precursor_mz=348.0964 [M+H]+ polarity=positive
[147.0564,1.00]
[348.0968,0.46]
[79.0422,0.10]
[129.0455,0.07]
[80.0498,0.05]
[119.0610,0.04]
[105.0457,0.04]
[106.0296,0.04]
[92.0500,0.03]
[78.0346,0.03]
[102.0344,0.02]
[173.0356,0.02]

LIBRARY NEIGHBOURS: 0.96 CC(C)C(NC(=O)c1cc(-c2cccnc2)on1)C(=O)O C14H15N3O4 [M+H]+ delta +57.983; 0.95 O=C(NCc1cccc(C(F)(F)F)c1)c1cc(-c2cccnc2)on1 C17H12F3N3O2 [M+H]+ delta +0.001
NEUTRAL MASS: 347.0882
FORMULA: C17H12F3N3O2
FRAGMENTS: 80.0498 C5H6N+
RDBE: 12
SMILES: Cc1cc(NC(=O)c2cc(-c3cccnc3)on2)cc(C(F)(F)F)c1
INSTRUMENT: Bruker timsTOF Pro 2
COLLISION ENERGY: stepped 20/40/60 eV
CCS: 195.1
